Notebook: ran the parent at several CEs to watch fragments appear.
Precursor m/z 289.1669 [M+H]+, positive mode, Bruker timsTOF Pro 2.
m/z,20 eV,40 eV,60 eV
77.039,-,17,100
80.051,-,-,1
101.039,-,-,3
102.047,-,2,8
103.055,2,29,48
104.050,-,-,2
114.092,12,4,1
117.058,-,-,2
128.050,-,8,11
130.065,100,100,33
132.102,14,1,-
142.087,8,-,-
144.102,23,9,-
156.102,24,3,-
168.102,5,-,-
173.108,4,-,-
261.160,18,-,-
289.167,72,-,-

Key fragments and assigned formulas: 144.102 C7H14NO2+; 132.102 C6H14NO2+; 114.092 C6H12NO+; 77.039 C6H5+. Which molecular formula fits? C15H20N4O2. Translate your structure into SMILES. CC1(CO)COCCN1Cc1cn(-c2ccccc2)nn1. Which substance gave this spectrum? {3-methyl-4-[(1-phenyl-1H-1,2,3-triazol-4-yl)methyl]morpholin-3-yl}methanol.
